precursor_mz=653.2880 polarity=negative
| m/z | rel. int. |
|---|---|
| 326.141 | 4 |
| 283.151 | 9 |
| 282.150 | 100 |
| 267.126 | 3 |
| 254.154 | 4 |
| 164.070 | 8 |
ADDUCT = [2M-H]-
NEUTRAL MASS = 327.1471
FORMULA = C19H21NO4
NAME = 1-(2,5-dimethylfuran-3-carbonyl)-4-phenylpiperidine-4-carboxylic acid
SMILES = Cc1cc(C(=O)N2CCC(C(=O)O)(c3ccccc3)CC2)c(C)o1
INSTRUMENT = Bruker timsTOF Pro 2
COLLISION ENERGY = 40 eV
CCS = 269.6
